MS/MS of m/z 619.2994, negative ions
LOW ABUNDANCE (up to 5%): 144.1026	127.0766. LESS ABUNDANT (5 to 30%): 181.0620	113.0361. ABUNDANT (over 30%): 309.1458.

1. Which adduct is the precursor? [2M-H]-
2. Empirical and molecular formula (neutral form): C15H22N2O5
3. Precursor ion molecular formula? C30H43N4O10-
4. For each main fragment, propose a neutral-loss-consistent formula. 309.1458 C15H21N2O5-, 181.0620 C8H9N2O3-, 113.0361 C4H5N2O2-
5. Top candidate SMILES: CC(C)CC(CNC(=O)C(C)NC(=O)c1ccco1)C(=O)O
6. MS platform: Bruker timsTOF Pro 2
7. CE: stepped 20/40/60 eV
8. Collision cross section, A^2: 240.0
